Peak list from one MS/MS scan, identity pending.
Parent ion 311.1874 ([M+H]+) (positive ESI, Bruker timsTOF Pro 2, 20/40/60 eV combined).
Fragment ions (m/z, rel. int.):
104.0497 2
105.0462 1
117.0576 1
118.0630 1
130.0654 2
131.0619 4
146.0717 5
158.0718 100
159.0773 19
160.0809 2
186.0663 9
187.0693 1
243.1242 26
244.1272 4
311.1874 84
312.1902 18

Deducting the [M+H]+ adduct from the precursor gives 311.1874 - 1.0073 = 310.1801 Da.
Of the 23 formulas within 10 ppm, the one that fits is C18H22N4O (+2.5 ppm, RDBE 10).
Proposed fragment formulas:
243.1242 C13H15N4O+, loss of C5H8
186.0663 C10H8N3O+, loss of C8H15N
158.0718 C9H8N3+, loss of C9H15NO
146.0717 C8H8N3+, loss of C10H15NO
On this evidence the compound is N-cyclopropyl-N-(1-cyclopropylethyl)-2-[5-(pyridin-4-yl)-1H-pyrazol-1-yl]acetamide (C18H22N4O), SMILES CC(C1CC1)N(C(=O)Cn1nccc1-c1ccncc1)C1CC1.
